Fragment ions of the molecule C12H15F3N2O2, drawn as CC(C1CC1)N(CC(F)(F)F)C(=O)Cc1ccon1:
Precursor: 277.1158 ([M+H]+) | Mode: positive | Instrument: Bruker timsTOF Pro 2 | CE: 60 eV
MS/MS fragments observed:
strong, >30% at m/z 82.0299.
medium, 5-30% at m/z 110.0239.
weak, <5% at m/z 83.0104, 100.0383, 126.0173.
Collision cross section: 157.8
